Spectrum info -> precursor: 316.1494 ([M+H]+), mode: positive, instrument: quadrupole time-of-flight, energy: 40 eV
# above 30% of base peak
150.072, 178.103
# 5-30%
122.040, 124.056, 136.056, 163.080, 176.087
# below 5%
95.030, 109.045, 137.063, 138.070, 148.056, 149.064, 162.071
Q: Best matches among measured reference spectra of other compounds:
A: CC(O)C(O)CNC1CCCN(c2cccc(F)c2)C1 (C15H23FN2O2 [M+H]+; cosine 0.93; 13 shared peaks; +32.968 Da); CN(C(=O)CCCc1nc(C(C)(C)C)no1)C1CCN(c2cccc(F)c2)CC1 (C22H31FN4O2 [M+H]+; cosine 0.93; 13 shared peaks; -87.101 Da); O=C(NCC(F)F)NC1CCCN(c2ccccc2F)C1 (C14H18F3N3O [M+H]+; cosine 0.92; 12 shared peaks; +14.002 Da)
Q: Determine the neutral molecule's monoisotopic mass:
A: 315.1417
Q: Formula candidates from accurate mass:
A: C14H22FN3O2S (+1.4 ppm), C12H27FNO3PS (-3.8 ppm), C10H22FN3O7 (-6.5 ppm); 34 CHNOPSFCl formulas within 10 ppm
Q: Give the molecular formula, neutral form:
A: C14H22FN3O2S
Q: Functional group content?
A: aniline nitrogen; sulfonamide; benzene ring; piperidine; aryl fluoride
Q: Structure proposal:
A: CN(C)S(=O)(=O)N(C)C1CCN(c2ccc(F)cc2)CC1
